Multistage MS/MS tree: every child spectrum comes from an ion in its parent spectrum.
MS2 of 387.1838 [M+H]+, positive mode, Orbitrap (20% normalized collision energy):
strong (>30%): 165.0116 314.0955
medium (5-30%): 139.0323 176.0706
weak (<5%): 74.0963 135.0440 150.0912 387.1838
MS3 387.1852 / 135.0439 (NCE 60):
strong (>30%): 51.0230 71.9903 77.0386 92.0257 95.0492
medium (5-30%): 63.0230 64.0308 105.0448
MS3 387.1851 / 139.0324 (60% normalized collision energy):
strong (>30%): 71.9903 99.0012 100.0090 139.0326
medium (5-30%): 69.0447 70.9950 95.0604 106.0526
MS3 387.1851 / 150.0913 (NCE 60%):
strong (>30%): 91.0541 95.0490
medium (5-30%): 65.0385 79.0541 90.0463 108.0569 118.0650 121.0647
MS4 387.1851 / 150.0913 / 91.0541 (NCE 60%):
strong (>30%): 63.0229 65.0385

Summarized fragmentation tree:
C20H27N4O2S+, minus C14H20N2O2 gives C6H7N2S+
C20H27N4O2S+, minus C11H15N3OS gives C9H12NO+, minus C2H5NO gives C7H7+
{"formula": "C20H26N4O2S", "smiles": "CCN(CC)C(CNC(=O)c1sc2nccn2c1C)c1cccc(OC)c1", "name": "N-[2-(diethylamino)-2-(3-methoxyphenyl)ethyl]-3-methylimidazo[2,1-b][1,3]thiazole-2-carboxamide"}
